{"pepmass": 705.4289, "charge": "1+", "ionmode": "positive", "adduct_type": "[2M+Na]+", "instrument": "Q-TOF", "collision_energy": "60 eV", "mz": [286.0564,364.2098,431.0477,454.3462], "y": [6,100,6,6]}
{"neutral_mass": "341.2216", "formula": "C19H27N5O"}
